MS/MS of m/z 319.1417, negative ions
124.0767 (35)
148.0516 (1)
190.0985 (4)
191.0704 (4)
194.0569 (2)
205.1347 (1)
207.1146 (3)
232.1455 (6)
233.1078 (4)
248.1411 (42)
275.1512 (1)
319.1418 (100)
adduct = [M-H]-
neutral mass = 320.1485
formula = C15H20N4O4
precursor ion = C15H19N4O4-
fragments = 124.0767 C7H10NO-
groups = carboxylic acid, amide, pyrazole
smiles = CC(C)(C)c1cc(C(=O)Nc2cnn(C(C)(C)C(=O)O)c2)no1
instrument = Bruker timsTOF Pro 2
collision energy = 20 eV
ccs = 175.7
